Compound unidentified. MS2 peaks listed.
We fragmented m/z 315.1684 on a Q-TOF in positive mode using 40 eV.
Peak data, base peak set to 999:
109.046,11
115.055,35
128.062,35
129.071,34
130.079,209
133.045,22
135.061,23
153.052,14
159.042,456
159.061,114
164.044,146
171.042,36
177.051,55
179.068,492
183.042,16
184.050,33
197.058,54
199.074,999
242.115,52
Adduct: [M+H]+
Precursor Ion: C16H22F3N2O+
Fragments: 199.074 C11H10F3+, 159.061 C11H8F+, 159.042 C8H6F3+
Formula: C16H21F3N2O
Rdbe: 6
Smiles: CN(C)C(=O)C(C)NC(c1cccc(C(F)(F)F)c1)C1CC1
Name: 2-({cyclopropyl[3-(trifluoromethyl)phenyl]methyl}amino)-N,N-dimethylpropanamide
